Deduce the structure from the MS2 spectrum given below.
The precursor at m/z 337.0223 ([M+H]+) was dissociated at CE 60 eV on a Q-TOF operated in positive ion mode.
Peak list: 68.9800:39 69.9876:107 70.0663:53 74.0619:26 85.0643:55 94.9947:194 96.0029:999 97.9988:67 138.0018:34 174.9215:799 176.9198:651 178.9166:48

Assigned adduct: [M+H]+. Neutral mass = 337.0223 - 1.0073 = 336.0150 Da.
Elemental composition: C11H17BrN2O3S, +2.1 ppm, RDBE 4.
Key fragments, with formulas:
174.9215 C5H4BrS+, loss of C6H14N2O3
96.0029 C5H4S+, loss of C6H14BrN2O3
94.9947 C5H3S+, loss of C6H15BrN2O3
85.0643 C5H9O+, loss of C6H9BrN2O2S
70.0663 C4H8N+, loss of C7H10BrNO3S
For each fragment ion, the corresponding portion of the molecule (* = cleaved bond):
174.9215 *Cc1ccc(Br)s1
96.0029 *Cc1ccc(*)s1
94.9947 *Cc1ccc(*)s1
85.0643 *CC(*)CCOC
Hence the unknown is COCCC(CO)NC(=O)NCc1ccc(Br)s1, corresponding to C11H17BrN2O3S.
